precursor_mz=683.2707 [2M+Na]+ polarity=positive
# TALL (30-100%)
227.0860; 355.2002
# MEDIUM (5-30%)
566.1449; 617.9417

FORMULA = C18H22N2O2S
RDBE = 9
SMILES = CC(NC(=O)CSCc1noc2c1CCCC2)c1ccccc1
INSTRUMENT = Bruker timsTOF Pro 2
COLLISION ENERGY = 60 eV
CCS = 253.9
